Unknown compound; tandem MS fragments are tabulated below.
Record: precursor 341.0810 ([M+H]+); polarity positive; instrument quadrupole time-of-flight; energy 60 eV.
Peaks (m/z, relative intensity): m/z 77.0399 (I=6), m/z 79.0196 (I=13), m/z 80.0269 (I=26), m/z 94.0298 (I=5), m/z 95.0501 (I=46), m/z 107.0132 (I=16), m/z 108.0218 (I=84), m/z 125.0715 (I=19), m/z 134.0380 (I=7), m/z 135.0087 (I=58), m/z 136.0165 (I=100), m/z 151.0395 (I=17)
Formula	C14H16N2O6S
Groups	carboxylic acid; methoxy; aniline nitrogen; sulfonamide; benzene ring
Smiles	CCc1noc(C)c1NS(=O)(=O)c1ccc(OC)c(C(=O)O)c1
